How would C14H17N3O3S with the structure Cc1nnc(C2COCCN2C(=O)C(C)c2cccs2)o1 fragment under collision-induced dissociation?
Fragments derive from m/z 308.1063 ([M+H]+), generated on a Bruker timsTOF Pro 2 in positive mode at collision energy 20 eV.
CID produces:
{85.040, 135}, {86.061, 646}, {111.027, 999}, {113.023, 76}, {139.023, 147}, {168.114, 37}, {170.092, 602}, {171.089, 42}, {197.027, 65}, {198.026, 28}, {224.074, 61}
